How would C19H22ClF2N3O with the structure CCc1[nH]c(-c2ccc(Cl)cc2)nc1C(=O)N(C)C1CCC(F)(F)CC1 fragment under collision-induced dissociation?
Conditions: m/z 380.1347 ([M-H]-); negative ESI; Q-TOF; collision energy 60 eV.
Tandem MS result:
(170.0847 2)
(190.0306 46)
(196.0646 3)
(203.0383 53) [C11H8ClN2-]
(205.0540 100) [C11H10ClN2-]
(225.0910 5) [C13H11N3O-]
(260.0591 4) [C13H11ClN3O-]
(262.0760 24) [C13H13ClN3O-]
(288.0908 13) [C15H15ClN3O-]
(360.1287 2) [C19H20ClFN3O-]
